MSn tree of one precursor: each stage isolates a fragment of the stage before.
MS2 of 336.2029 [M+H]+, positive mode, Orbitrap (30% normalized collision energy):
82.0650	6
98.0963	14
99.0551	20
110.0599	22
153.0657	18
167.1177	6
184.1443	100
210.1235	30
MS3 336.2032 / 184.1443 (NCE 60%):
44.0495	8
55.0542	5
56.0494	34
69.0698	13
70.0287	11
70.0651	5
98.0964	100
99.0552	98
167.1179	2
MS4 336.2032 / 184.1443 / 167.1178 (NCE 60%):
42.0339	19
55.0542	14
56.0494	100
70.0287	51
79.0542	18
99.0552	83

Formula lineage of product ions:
C16H26N5O3+, minus C7H8N2O2 gives C9H18N3O+, minus H3N gives C9H15N2O+
Neutral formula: C16H25N5O3. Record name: N-[(2-ethyl-1,3-oxazol-4-yl)methyl]-4-[(2-oxoimidazolidin-1-yl)methyl]piperidine-1-carboxamide. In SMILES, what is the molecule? CCc1nc(CNC(=O)N2CCC(CN3CCNC3=O)CC2)co1.
